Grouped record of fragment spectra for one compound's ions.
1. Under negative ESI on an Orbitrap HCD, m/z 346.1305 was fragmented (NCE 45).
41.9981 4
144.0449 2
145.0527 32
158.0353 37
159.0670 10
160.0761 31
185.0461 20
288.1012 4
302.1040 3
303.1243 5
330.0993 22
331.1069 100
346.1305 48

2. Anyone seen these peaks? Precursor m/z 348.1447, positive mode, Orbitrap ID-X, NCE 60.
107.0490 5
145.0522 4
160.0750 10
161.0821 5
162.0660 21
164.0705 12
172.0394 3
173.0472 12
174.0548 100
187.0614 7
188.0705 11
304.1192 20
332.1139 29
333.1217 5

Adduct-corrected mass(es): 347.1378 from 346.1305 as [M-H]-, 347.1374 from 348.1447 as [M+H]+.
So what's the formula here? C19H17N5O2
Determine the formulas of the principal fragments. from the [M-H]- precursor, 331.1069 C18H13N5O2-; 330.0993 C18H12N5O2-; 185.0461 C9H5N4O-; 160.0761 C10H10NO-; 159.0670 C8H7N4-
Structure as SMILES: CC1(C)C(=O)Nc2ccc(C(=O)Nc3ccc(-n4cnnc4)cc3)cc21
Can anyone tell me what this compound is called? 3,3-dimethyl-2-oxo-N-[4-(4H-1,2,4-triazol-4-yl)phenyl]-2,3-dihydro-1H-indole-5-carboxamide
